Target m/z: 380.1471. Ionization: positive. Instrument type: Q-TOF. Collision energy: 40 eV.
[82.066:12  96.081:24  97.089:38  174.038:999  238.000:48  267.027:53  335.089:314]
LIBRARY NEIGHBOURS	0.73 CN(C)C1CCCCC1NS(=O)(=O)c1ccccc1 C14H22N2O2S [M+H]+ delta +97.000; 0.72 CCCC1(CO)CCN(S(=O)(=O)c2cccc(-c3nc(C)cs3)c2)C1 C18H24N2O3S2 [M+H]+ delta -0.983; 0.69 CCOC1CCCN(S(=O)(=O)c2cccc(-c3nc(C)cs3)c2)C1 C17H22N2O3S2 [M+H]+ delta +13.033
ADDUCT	[M+H]+
FORMULA	C18H25N3O2S2
SMILES	CCNCC1CCN(S(=O)(=O)c2cccc(-c3nc(C)cs3)c2)CC1
NAME	ethyl({1-[3-(4-methyl-1,3-thiazol-2-yl)benzenesulfonyl]piperidin-4-yl}methyl)amine
